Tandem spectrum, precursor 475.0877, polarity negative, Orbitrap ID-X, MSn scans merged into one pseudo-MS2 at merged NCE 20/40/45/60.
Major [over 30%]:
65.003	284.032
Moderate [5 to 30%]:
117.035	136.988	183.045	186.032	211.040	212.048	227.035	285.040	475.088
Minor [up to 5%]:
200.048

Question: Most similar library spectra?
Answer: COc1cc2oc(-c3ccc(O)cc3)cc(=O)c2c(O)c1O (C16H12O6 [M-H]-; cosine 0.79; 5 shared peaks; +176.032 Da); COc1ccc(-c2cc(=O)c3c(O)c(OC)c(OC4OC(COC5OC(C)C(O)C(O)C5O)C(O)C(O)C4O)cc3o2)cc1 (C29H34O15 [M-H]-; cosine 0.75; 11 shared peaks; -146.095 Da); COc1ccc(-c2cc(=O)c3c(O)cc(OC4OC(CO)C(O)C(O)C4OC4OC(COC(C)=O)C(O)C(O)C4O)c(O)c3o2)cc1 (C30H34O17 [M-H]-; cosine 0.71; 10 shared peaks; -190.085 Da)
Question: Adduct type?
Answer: [M-H]-
Question: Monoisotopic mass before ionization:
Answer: 476.0955
Question: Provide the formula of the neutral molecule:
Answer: C22H20O12
Question: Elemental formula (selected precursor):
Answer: C22H19O12-
Question: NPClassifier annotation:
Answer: Shikimates and Phenylpropanoids > Flavonoids
Question: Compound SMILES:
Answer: COC(=O)C1OC(Oc2cc3oc(-c4ccc(O)cc4)cc(=O)c3c(O)c2O)C(O)C(O)C1O
Question: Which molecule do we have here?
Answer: Scutellarin methylester
Question: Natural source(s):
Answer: Scoparia dulcis
